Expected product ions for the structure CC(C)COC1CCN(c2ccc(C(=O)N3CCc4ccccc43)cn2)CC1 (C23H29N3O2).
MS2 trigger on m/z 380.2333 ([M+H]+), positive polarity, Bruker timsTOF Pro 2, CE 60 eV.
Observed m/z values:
[78.034, 25] [C5H4N+], [106.030, 32] [C6H4NO+], [106.053, 24] [C6H6N2+], [133.041, 31] [C7H5N2O+], [135.056, 100] [C7H7N2O+], [160.100, 26] [C10H12N2+], [161.072, 28] [C9H9N2O+], [252.114, 42] [C15H14N3O+]
CCS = 205.6
